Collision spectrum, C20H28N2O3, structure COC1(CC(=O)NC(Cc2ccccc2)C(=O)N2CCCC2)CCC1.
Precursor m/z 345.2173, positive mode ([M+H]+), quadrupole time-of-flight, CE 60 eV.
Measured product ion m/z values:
Peak m/z | RelativeIntensity
----- | -----
72.081 | 108
77.039 | 49
85.066 | 184
91.055 | 109
93.070 | 49
95.050 | 22
98.060 | 20
103.055 | 261
118.066 | 30
120.081 | 999
128.050 | 106
146.060 | 34
